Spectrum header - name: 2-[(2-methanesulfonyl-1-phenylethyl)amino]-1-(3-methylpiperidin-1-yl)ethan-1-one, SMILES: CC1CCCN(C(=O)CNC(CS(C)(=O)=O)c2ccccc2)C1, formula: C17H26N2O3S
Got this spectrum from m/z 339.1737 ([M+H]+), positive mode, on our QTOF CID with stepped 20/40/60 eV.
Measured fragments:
78.0467 13 C6H6+
91.0549 12 C7H7+
100.1129 36 C6H14N+
103.0549 16 C8H7+
104.0629 100 C8H8+
119.0501 4
120.0574 6
121.0653 5 C8H9O+
157.1345 72 C8H17N2O+
183.0484 30 C9H11O2S+
212.0747 6 C10H14NO2S+
339.1744 48 C17H27N2O3S+
